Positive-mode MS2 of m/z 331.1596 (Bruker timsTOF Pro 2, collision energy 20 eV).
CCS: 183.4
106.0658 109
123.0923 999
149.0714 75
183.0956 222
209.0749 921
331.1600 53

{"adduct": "[M+H]+", "neutral_mass": "330.1514", "candidate_formulas": "C18H28Cl2O (+1.8 ppm), C17H22N4OS (+2.7 ppm), C9H18F4N8O (-5.0 ppm); 46 CHNOPSFCl formulas within 10 ppm", "formula": "C17H22N4OS", "name": "3-{4H,5H,6H,7H,8H,9H-cycloocta[d][1,3]thiazol-2-yl}-1-[2-(pyridin-2-yl)ethyl]urea", "smiles": "O=C(NCCc1ccccn1)Nc1nc2c(s1)CCCCCC2"}
